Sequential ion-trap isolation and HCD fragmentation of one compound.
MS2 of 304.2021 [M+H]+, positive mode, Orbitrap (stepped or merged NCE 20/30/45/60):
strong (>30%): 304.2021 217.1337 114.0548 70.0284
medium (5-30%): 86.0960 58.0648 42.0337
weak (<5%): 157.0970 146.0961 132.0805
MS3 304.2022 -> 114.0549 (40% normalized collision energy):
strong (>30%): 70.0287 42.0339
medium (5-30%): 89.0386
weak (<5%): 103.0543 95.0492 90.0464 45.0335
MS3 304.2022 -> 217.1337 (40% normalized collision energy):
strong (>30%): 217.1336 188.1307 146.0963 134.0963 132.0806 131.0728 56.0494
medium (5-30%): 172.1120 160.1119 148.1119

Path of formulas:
C17H26N3O2+ -(C12H18N2)-> C5H8NO2+
C17H26N3O2+ -(C4H9NO)-> C13H17N2O+
Question: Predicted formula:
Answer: C17H25N3O2
Question: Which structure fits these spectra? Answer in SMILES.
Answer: Cc1ccc(N2CCN(C(=O)N3CCOCC3)CC2)c(C)c1
